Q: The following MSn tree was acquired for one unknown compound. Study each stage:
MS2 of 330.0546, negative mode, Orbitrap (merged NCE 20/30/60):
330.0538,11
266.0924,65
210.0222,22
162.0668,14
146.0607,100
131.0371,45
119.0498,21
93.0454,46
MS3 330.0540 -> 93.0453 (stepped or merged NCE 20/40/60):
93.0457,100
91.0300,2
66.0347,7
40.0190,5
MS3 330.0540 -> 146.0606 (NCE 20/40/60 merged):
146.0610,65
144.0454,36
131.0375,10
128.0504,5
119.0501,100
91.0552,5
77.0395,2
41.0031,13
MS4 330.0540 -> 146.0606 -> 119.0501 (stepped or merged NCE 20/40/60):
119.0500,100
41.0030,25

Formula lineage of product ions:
C15H12N3O4S- -(C10H7NO4S)-> C5H5N2-
C15H12N3O4S- -(C6H4N2O3S)-> C9H8NO- -(CHN)-> C8H7O-
- Adduct: [M-H]-
- Based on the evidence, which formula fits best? C15H13N3O4S
- Tentative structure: CN1C(C(=O)Nc2ccccn2)=C(O)c2ccccc2S1(=O)=O
- What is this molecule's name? piroxicam
